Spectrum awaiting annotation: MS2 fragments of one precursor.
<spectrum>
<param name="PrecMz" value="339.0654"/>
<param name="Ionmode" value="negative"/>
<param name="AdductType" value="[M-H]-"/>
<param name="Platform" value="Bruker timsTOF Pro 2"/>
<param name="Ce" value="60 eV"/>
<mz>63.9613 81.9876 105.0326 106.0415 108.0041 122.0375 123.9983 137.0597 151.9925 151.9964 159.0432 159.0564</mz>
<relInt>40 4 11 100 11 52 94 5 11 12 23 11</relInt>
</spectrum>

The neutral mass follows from [M-H]- as 339.0654 + 1.0073 = 340.0727 Da.
Mass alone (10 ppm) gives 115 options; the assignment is C14H16N2O6S, error -0.7 ppm, RDBE 8.
Given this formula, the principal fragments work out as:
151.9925 C7H4O2S-, loss of C7H11N2O4
137.0597 C8H9O2-, loss of C6H6N2O4S
123.9983 C6H4OS-, loss of C8H11N2O5
122.0375 C7H6O2-, loss of C7H9N2O4S
106.0415 C7H6O-, loss of C7H9N2O5S
105.0326 C7H5O-, loss of C7H10N2O5S
63.9613 O2S-, loss of C14H15N2O4
Structural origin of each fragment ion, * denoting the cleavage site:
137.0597 *c1ccc(*)c(CC(=O)O)c1
106.0415 *c1ccc(OC)c(*)c1
105.0326 *c1ccc(OC)c(*)c1
Record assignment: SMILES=c1c(S(=O)(=O)Nc2cnoc2CC)ccc(OC)c1CC(=O)O; formula=C14H16N2O6S
